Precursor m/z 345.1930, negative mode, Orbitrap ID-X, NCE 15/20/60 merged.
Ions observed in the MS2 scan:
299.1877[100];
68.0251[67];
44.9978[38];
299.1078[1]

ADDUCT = [M+HCOO]-
CANDIDATE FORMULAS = C17H24N4O (-0.7 ppm), C17H32S2 (+0.8 ppm), C9H26ClFN8 (-1.7 ppm), C12H24F4N4 (+3.6 ppm), C16H28O5 (+3.7 ppm); 7 CHNOPSFCl formulas within 5 ppm
FORMULA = C17H24N4O
SMILES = CCCc1ccc(C(=O)NC(Cn2ccnn2)C(C)C)cc1
